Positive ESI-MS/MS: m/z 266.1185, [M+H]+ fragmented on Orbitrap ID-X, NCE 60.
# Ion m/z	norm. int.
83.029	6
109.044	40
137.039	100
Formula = C14H16FNO3
Rdbe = 7
Groups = carboxylic acid, amide, benzene ring, pyrrolidine, aryl fluoride
Smiles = Cc1ccc(C(=O)N2CCC(C)(C(=O)O)C2)c(F)c1
Name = 1-(2-fluoro-4-methylbenzoyl)-3-methylpyrrolidine-3-carboxylic acid
